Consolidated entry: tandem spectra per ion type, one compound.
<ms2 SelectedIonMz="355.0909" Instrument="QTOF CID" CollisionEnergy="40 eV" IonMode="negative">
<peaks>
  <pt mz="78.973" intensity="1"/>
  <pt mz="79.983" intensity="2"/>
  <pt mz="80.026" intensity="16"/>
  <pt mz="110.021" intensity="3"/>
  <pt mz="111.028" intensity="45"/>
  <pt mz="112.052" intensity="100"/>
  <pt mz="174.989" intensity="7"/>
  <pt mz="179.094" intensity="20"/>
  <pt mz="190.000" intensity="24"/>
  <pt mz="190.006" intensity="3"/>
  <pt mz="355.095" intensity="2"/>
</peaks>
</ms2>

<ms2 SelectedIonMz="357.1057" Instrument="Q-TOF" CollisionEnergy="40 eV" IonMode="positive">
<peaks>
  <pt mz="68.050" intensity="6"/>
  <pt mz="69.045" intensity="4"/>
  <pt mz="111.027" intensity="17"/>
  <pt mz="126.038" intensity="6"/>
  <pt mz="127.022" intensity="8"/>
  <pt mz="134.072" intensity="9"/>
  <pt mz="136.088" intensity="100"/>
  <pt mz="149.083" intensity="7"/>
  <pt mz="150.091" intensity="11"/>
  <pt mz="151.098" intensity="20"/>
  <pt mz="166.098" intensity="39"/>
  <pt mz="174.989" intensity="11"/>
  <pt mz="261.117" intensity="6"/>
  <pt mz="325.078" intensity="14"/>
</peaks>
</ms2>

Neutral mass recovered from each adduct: 356.0982 from 355.0909 as [M-H]-, 356.0984 from 357.1057 as [M+H]+.
{"formula": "C14H20N4O3S2", "fragments": "from the [M+H]+ precursor, 325.078 C13H17N4O2S2+; 166.098 C8H12N3O+; 151.098 C7H11N4+; 136.088 C7H10N3+; 111.027 C6H7S+", "smiles": "COCc1nc2n(n1)CCCC2NS(=O)(=O)c1cc(C)sc1C"}
